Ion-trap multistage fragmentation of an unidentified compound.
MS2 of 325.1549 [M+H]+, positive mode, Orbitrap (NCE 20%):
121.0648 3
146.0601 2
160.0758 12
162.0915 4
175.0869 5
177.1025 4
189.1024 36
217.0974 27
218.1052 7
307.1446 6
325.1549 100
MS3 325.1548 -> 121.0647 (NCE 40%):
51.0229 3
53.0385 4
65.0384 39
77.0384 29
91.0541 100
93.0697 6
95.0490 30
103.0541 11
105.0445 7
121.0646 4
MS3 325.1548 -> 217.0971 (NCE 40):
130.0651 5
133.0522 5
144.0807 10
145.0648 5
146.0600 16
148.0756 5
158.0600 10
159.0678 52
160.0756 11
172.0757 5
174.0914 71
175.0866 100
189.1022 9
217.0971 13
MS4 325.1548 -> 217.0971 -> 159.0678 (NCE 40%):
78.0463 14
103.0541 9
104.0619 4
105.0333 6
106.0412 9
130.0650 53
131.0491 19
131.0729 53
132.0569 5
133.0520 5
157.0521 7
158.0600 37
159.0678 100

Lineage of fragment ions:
C19H21N2O3+ -(C11H12N2O2)-> C8H9O+
C19H21N2O3+ -(C7H8O)-> C12H13N2O2+ -(C2H4NO)-> C10H9NO+
{"formula": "C19H20N2O3", "smiles": "Cc1ccc(OCC(=O)NN=C2CCOc3c(C)cccc32)cc1"}
